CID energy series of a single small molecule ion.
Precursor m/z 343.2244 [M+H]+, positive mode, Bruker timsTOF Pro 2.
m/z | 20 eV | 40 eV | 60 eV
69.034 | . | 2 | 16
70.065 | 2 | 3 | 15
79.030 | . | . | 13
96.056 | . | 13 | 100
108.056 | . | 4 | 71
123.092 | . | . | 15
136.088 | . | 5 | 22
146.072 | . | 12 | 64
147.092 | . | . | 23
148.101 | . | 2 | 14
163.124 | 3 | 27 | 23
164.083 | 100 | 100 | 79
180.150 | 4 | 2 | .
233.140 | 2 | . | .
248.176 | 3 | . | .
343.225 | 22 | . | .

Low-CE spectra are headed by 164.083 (C8H10N3O+); high-CE spectra are headed by 96.056 (C4H6N3+).
{"fragments": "164.083 C8H10N3O+, 163.124 C10H15N2+, 148.101 C9H12N2+, 147.092 C9H11N2+, 146.072 C8H8N3+, 136.088 C7H10N3+, 123.092 C7H11N2+, 108.056 C5H6N3+", "formula": "C18H26N6O", "smiles": "Cc1nn(C)c(C)c1C1CCCN1C(=O)CCCNc1ncccn1", "name": "4-[(pyrimidin-2-yl)amino]-1-[2-(1,3,5-trimethyl-1H-pyrazol-4-yl)pyrrolidin-1-yl]butan-1-one"}
